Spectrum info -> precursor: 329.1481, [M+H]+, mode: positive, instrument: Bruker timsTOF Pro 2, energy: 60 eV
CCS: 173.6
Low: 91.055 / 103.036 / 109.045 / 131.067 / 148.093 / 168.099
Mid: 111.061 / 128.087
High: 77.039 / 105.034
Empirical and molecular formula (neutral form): C16H19F3N2O2. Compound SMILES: CC1(C)C(C(F)(F)F)CCN1C(=O)CNC(=O)c1ccccc1.
